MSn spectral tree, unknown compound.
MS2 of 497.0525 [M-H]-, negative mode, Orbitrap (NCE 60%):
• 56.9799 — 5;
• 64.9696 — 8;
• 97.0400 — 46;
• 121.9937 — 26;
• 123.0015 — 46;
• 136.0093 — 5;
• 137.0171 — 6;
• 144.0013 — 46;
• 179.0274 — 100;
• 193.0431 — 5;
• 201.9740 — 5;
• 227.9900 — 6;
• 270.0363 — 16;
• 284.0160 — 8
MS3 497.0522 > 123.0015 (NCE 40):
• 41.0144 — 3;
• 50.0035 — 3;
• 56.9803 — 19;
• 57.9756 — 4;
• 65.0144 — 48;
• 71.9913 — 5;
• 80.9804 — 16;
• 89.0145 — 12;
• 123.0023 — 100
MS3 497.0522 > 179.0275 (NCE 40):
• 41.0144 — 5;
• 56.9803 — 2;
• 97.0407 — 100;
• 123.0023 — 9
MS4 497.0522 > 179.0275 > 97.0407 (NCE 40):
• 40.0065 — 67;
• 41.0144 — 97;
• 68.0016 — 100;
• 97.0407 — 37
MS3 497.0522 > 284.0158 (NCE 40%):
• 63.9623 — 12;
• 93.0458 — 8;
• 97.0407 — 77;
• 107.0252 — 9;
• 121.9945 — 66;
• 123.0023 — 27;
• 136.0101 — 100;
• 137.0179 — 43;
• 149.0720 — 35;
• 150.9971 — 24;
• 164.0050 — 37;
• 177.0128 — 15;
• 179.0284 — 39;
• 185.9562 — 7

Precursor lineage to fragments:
C20H19ClFN4O4S2- -(C10H11FN4O3S2)-> C10H8ClO-
C20H19ClFN4O4S2- -(C8H8FN3OS)-> C12H11ClNO3S-
FORMULA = C20H20ClFN4O4S2
SMILES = CCc1nc(-c2csc(S(=O)(=O)N3CCCC(C(=O)Nc4ccc(F)c(Cl)c4)C3)c2)no1
